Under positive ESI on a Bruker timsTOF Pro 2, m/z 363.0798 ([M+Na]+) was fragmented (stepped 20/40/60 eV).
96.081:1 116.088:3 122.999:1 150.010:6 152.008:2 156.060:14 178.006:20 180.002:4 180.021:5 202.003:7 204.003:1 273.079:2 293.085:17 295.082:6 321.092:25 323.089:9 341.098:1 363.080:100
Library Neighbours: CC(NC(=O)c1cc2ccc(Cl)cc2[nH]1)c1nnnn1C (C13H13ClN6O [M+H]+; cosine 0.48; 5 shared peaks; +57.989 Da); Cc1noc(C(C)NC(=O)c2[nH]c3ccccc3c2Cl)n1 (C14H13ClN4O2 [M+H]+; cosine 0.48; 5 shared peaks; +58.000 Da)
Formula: C15H15ClF2N4O
Smiles: O=C(c1cn(-c2ccccc2Cl)nn1)N1CCCCC1C(F)F
